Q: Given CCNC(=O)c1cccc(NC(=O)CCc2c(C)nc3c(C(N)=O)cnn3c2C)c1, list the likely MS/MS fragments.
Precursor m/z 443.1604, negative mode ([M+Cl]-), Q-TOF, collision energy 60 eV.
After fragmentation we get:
MAJOR (30-100%) at m/z 92.0505 [C6H6N-] 163.0876 [C9H11N2O-] 241.0732 [C12H9N4O2-] 243.0906.
MODERATE (5-30%) at m/z 174.1040 [C10H12N3-] 198.0588 200.0827 [C11H10N3O-] 201.0764 217.1111 224.0456 [C12H6N3O2-] 225.0762.
MINOR (0-5%) at m/z 132.0451 [C8H6NO-] 158.0730 [C9H8N3-] 189.0824 198.0676 [C11H8N3O-] 389.1672.
